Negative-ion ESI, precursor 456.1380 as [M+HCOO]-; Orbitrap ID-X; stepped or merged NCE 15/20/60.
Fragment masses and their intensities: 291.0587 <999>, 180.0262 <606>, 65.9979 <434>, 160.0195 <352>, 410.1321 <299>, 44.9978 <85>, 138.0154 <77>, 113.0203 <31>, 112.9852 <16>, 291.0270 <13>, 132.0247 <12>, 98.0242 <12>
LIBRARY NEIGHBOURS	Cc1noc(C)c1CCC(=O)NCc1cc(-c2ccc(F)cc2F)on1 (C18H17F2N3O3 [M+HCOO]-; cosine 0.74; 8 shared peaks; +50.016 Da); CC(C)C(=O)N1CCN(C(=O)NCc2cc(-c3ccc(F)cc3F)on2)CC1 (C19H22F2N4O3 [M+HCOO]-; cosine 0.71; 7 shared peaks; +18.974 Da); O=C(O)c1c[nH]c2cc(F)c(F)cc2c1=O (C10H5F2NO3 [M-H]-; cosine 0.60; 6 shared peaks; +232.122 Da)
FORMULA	C22H19F2N3O3
FRAGMENTS	410.1321 C22H18F2N3O3-; 291.0587 C14H9F2N2O3-; 180.0262 C9H4F2NO-; 65.9979 C3NO-
NEUTRAL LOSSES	CH2O2 (formic acid from the adduct) to 410.1321
SMILES	Cc1ccc(N2CC(C(=O)NCc3cc(-c4ccc(F)cc4F)on3)CC2=O)cc1
